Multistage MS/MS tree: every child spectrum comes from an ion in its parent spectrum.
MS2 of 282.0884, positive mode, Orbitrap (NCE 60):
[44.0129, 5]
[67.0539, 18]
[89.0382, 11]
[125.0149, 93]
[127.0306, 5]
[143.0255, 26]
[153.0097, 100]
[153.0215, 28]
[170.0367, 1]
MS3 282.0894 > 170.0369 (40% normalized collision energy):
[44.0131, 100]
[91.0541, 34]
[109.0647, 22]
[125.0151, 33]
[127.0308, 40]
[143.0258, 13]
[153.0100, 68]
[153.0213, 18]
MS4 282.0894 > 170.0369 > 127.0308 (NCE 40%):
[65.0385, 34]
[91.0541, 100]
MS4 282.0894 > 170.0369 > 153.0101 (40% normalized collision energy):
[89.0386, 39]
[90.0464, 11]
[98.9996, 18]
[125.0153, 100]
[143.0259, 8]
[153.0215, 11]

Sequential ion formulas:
C14H17ClNO3+ -(C6H8O2)-> C8H9ClNO+ -(CHNO)-> C7H8Cl+
C14H17ClNO3+ -(C6H8O2)-> C8H9ClNO+ -(H3N)-> C8H6ClO+
1. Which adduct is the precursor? [M+H]+
2. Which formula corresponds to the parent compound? C14H16ClNO3
3. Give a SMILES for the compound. Cc1ccc(C(=O)NC2CCC(C(=O)O)C2)cc1Cl
